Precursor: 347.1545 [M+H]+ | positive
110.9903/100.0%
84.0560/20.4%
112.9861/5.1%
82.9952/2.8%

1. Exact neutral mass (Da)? 346.1463
2. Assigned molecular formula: C17H22N4O2S
3. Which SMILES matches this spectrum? CC(NC(=O)c1cccs1)C(=O)Nc1ccnn1C1CCCCC1
4. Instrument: Bruker timsTOF Pro 2
5. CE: 60 eV
6. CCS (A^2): 180.8
